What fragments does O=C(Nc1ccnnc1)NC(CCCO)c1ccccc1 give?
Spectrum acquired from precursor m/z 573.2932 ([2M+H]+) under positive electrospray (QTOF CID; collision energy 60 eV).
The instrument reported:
strong (>30%): 96.056
medium (5-30%): 122.036 131.087
